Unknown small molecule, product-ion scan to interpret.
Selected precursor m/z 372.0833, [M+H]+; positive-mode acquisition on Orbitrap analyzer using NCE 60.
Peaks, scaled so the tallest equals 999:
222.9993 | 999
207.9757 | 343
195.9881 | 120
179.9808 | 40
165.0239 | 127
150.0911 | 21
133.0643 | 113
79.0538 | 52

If [M+H]+ is correct, the neutral compound is 372.0833 - 1.0073 = 371.0760 Da.
With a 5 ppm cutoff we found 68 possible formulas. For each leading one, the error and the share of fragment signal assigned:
C18H17N3O2S2 -0.5 ppm, 100%
C12H16F3N3O5S -0.7 ppm, 100%
C9H19FN7O2PS2 -0.8 ppm, 100%
C14H14FN3O8 -1.3 ppm, 93%
Result: C18H17N3O2S2 (-0.5 ppm, RDBE 12). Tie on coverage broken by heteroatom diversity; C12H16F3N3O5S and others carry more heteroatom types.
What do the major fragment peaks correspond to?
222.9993 C9H7N2OS2+, loss of C9H11NO
207.9757 C8H4N2OS2+, loss of C10H14NO
179.9808 C7H4N2S2+, loss of C11H14NO2
165.0239 C8H7NOS+, loss of C10H11N2OS
133.0643 C9H9O+, loss of C9H9N3OS2
79.0538 C6H7+, loss of C12H11N3O2S2
Bond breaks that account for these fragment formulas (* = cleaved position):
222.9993 *C(=S)Nc1nc2ccc(OC)cc2s1
207.9757 *Oc1ccc2nc(NC(*)=S)sc2c1
165.0239 *c1nc2ccc(OC)cc2s1
133.0643 *C(=O)c1ccc(CC)cc1
Candidate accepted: CCc1ccc(C(=O)NC(=S)Nc2nc3ccc(OC)cc3s2)cc1, C18H17N3O2S2.
